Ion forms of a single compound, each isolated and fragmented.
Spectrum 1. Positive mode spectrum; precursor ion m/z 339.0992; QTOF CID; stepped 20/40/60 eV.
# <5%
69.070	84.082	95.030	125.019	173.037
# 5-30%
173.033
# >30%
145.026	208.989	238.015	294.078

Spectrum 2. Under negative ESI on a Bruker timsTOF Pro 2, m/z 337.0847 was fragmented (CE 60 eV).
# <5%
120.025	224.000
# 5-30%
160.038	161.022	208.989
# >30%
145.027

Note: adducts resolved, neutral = 338.0919 from 339.0992 as [M+H]+, 338.0920 from 337.0847 as [M-H]-.
- So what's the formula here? C13H17F3N2O3S
- Peak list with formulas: from the [M+H]+ precursor, 294.078 C12H15F3NO2S+; 238.015 C8H7F3NO2S+; 208.989 C7H4F3O2S+; 145.026 C7H4F3+; 84.082 C5H10N+
- Structural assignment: CCC(C)C(NS(=O)(=O)c1cccc(C(F)(F)F)c1)C(N)=O
